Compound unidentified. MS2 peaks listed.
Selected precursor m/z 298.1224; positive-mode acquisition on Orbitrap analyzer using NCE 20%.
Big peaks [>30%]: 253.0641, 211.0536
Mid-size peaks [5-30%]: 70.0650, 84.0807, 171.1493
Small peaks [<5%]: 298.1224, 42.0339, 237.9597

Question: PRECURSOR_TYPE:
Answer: [M+H]+
Question: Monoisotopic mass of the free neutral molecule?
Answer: 297.1147
Question: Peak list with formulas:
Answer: 253.0641 C11H13N2O3S+; 211.0536 C9H11N2O2S+; 171.1493 C9H19N2O+; 84.0807 C5H10N+; 70.0650 C4H8N+
Question: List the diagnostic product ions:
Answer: 84.0807 = tetrahydropyridinium (piperidine type)
Question: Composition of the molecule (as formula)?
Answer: C13H19N3O3S
Question: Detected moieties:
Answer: amide; piperidine; thiazole
Question: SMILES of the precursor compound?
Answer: CCNC(=O)CC1CCCCN1C(=O)c1csc(=O)[nH]1
